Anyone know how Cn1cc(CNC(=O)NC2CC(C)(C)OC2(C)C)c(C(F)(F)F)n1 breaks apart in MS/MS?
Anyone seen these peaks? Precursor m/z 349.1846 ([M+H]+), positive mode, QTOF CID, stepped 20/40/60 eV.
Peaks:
```text
	349.1850, 1.00 = C15H24F3N4O2+
	163.0483, 0.46 = C6H6F3N2+
	126.1283, 0.44 = C8H16N+
	331.1745, 0.43 = C15H22F3N4O+
	109.1016, 0.40 = C8H13+
	223.0809, 0.20 = C7H10F3N4O+
	151.0482, 0.13 = C5H6F3N2+
	275.1120, 0.11 = C11H14F3N4O+
	88.0760, 0.11 = C4H10NO+
	203.0745, 0.09
	140.0624, 0.07 = C6H7FN3+
	86.0974, 0.04 = C5H12N+
	70.0661, 0.04 = C4H8N+
	131.0427, 0.04
	81.0706, 0.04 = C6H9+
	127.1122, 0.04 = C8H15O+
	120.0567, 0.03
	293.1219, 0.02 = C11H16F3N4O2+
	107.0857, 0.02 = C8H11+
```
CCS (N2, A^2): 174.9
